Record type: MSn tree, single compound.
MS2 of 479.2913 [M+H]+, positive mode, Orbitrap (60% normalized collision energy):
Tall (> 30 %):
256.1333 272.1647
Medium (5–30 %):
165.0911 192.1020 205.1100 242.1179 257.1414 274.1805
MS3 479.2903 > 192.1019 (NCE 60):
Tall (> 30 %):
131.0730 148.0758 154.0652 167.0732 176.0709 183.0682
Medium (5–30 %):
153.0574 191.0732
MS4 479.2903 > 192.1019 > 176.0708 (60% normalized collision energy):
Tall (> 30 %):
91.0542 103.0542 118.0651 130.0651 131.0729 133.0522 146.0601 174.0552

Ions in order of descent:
C29H39N2O4+ -(C18H25NO2)-> C11H14NO2+ -(CH4)-> C10H10NO2+
Which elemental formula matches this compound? C29H38N2O4. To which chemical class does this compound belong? Alkaloids and derivatives / Emetine alkaloids. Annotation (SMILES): CCC1CN2CCc3cc(OC)c(OC)cc3C2CC1CC1=NCCc2cc(OC)c(OC)cc21.
